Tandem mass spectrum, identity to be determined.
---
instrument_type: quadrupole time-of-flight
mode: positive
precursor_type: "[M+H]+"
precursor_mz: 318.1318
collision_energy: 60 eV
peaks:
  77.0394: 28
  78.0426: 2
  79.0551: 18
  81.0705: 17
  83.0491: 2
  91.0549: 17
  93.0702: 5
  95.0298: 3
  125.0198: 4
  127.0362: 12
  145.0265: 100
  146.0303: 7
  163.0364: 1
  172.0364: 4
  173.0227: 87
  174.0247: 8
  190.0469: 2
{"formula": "C15H18F3NO3", "name": "3-(difluoromethyl)-4-fluoro-N-[4-(2-hydroxyethyl)oxan-4-yl]benzamide", "smiles": "O=C(NC1(CCO)CCOCC1)c1ccc(F)c(C(F)F)c1"}
